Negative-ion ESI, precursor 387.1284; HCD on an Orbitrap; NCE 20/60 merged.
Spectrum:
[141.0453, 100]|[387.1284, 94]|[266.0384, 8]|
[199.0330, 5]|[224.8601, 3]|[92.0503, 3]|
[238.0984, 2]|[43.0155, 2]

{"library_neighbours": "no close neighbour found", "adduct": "[M-H]-", "neutral_mass": "388.1358", "formula": "C22H20N4OS", "smiles": "O=C(c1csc(-c2cc3ccccc3[nH]2)n1)N1CCN(c2ccccc2)CC1"}
